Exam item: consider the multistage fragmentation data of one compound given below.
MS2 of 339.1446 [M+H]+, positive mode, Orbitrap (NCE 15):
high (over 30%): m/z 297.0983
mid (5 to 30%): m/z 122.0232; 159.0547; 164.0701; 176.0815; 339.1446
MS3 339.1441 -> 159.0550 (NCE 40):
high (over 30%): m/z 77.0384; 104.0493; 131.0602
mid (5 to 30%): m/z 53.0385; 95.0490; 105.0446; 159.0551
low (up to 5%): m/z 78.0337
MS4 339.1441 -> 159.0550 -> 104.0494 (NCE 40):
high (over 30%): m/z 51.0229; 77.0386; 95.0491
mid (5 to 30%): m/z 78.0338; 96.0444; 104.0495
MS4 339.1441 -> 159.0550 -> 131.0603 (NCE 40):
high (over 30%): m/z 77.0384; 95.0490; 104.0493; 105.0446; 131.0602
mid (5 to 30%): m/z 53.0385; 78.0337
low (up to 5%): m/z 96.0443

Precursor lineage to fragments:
C18H19N4O3+ -(C9H12N2O2)-> C9H7N2O+ -(C2HNO)-> C7H6N+
C18H19N4O3+ -(C9H12N2O2)-> C9H7N2O+ -(CO)-> C8H7N2+
Formula	C18H18N4O3
Smiles	CC(C)Oc1ccc(C(=O)NCc2nccnc2-c2ccco2)cn1
